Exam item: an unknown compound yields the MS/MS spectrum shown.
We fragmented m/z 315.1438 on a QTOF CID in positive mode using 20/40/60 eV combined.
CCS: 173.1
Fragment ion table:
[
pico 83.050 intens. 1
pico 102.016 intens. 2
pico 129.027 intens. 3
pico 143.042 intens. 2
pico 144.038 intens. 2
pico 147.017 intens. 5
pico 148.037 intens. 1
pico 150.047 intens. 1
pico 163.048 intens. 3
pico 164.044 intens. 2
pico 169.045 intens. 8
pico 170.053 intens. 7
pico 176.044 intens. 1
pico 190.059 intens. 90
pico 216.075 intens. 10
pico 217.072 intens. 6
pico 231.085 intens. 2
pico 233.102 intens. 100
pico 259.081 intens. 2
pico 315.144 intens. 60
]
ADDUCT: [M+H]+
NEUTRAL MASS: 314.1354
PRECURSOR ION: C14H18F3N4O+
FRAGMENTS: 233.102 C9H12F3N4+; 216.075 C9H9F3N3+; 190.059 C7H7F3N3+
FORMULA: C14H17F3N4O
RDBE: 7
GROUPS: amide, piperazine, pyrimidine, trifluoromethyl
SMILES: C=CCCC(=O)N1CCN(c2nccc(C(F)(F)F)n2)CC1
